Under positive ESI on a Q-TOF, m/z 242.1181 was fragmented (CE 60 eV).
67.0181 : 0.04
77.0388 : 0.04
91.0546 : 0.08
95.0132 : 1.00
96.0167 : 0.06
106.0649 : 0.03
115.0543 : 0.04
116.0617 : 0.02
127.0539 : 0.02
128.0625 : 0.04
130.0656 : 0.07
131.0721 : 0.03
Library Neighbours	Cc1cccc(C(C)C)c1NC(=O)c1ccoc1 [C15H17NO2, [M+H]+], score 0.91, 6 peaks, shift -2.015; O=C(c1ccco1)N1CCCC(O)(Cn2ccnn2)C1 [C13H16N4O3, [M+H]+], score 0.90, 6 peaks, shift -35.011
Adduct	[M+H]+
Neutral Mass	241.1103
Candidate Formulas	C10H18F3NS (-1.6 ppm), C9H21Cl2N3 (-1.8 ppm), C15H15NO2 (+2.3 ppm), C12H16FNO3 (-2.5 ppm); 13 CHNOPSFCl formulas within 10 ppm
Formula	C15H15NO2
Diagnostic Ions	91.0546 = benzyl/tropylium, 77.0388 = phenyl
Smiles	O=C(Nc1cccc2c1CCCC2)c1ccoc1
